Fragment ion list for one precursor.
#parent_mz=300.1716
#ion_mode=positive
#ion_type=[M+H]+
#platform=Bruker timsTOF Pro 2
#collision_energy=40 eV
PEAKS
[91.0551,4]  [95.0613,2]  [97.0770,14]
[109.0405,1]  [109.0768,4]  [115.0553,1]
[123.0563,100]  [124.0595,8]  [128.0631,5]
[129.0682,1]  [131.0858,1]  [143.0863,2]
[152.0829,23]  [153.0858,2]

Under [M+H]+, neutral M equals 300.1716 - 1.0073 = 299.1643 Da.
Tolerance 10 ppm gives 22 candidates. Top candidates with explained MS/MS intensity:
C14H22FN3O3 -0.7 ppm, 91%
C17H21N3O2 +3.2 ppm, 93%
C12H22ClN7 +6.0 ppm, 88%
C14H25N3O2S -8.1 ppm, 88%
C10H18FN9O +8.3 ppm, 93%
Tie-break: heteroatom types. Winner C17H21N3O2 (+3.2 ppm, RDBE 9); runner-up C10H18FN9O needs more element kinds.
Which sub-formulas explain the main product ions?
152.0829 C7H10N3O+, loss of C10H12O
128.0631 C10H8+, loss of C7H14N3O2
123.0563 C6H7N2O+, loss of C11H15NO
97.0770 C5H9N2+, loss of C12H13NO2
91.0551 C7H7+, loss of C10H15N3O2; benzyl/tropylium
Here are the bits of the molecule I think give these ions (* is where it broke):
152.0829 *CNC(=O)c1cc(C)nn1C
123.0563 *C(=O)c1cc(C)nn1C
97.0770 *c1cc(C)nn1C
91.0551 *C(*)c1ccccc1
Compound: 1,3-dimethyl-N-{[(2S,3R)-2-phenyloxolan-3-yl]methyl}-1H-pyrazole-5-carboxamide. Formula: C17H21N3O2. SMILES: Cc1cc(C(=O)NCC2CCOC2c2ccccc2)n(C)n1.
